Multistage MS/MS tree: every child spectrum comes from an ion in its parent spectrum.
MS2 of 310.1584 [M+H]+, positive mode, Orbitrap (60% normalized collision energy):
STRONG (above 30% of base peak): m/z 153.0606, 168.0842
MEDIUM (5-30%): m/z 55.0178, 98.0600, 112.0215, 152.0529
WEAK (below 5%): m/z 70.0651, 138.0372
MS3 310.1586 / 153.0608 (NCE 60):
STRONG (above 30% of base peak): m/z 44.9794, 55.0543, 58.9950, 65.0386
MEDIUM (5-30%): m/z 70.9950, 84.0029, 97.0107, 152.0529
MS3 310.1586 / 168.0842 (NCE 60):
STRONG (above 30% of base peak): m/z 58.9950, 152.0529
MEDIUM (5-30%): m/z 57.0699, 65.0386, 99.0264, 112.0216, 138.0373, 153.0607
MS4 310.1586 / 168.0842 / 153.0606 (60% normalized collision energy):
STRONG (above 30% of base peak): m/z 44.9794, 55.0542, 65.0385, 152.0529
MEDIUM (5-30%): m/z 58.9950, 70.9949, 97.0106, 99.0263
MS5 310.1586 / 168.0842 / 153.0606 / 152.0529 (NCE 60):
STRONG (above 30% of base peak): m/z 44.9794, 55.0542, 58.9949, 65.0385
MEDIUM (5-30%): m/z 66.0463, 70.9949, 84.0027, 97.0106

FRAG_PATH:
C15H24N3O2S+, minus C7H13N2O2 gives C8H11NS+
C15H24N3O2S+, minus C6H10N2O2 gives C9H14NS+, minus CH3 gives C8H11NS+, minus H gives C8H10NS+
FORMULA	C15H23N3O2S
SMILES	CC(NC(=O)C1CCCC(=O)N1)c1nc(C(C)(C)C)cs1
NAME	(2R)-N-[1-(4-tert-butyl-1,3-thiazol-2-yl)ethyl]-6-oxopiperidine-2-carboxamide
